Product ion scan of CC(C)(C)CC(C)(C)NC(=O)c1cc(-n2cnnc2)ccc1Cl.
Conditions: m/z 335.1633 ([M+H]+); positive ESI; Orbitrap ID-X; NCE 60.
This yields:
**S (>30%)** 223.038 [C9H8ClN4O+]
**M (5-30%)** 178.017 [C8H5ClN3+], 196.027, 153.021
**W (<5%)** 179.001, 180.032 [C8H7ClN3+], 126.010 [C6H5ClN+], 132.044
